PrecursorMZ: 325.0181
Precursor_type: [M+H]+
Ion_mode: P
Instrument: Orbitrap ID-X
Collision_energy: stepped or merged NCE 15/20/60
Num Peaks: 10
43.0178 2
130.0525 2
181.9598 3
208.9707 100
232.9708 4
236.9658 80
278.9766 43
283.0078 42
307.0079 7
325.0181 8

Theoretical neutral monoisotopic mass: 324.0110
Molecular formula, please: C13H13BrN2O3
Looking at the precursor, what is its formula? C13H14BrN2O3+
Product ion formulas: 307.0079 C13H12BrN2O2+, 283.0078 C11H12BrN2O2+, 278.9766 C11H8BrN2O2+, 236.9658 C9H6BrN2O+, 208.9707 C8H6BrN2+
Identify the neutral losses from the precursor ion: H2O (water) to 307.0079, C2H2O (ketene) to 283.0078, C2H6O (ethanol) to 278.9766
Write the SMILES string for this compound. CCOC(=O)c1[nH]c2ccc(Br)cc2c1NC(C)=O
Proposed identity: ethyl 3-(acetylamino)-5-bromo-1H-indole-2-carboxylate
